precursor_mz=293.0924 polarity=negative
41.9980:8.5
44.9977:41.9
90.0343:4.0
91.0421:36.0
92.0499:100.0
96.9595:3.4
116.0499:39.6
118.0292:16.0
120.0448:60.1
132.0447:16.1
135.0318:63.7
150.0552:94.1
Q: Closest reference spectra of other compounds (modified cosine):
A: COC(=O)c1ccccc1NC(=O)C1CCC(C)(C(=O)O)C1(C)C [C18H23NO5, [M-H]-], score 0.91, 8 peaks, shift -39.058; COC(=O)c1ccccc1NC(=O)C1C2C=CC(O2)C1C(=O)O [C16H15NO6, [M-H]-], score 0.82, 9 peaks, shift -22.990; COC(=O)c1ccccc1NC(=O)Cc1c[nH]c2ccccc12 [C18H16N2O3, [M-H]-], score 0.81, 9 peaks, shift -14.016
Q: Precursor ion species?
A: [M-H]-
Q: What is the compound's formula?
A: C17H14N2O3
Q: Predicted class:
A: Benzenoids / Benzene and substituted derivatives
Q: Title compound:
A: Cephalandole B
Q: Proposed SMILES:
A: COC(=O)c1ccccc1NC(=O)c1c[nH]c2ccccc12
Q: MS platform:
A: Orbitrap ID-X
Q: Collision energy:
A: 60% (normalized)
